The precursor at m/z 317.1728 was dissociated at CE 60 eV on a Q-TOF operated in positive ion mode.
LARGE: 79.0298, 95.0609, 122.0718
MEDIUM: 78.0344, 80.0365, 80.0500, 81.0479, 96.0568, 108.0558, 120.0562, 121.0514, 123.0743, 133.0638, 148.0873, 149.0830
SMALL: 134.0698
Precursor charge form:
[M+H]+
Peak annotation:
149.0830 C7H9N4+, 122.0718 C6H8N3+, 95.0609 C5H7N2+, 80.0500 C5H6N+, 79.0298 C4H3N2+
Label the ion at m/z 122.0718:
C6H8N3+
Name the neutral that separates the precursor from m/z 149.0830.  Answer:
C8H12N2O2
Candidate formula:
C15H20N6O2
Degrees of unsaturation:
9
Substructures:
aniline nitrogen; urea; piperazine; pyrimidine
Please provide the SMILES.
CCc1noc(C)c1NC(=O)N1CCN(c2ncccn2)CC1
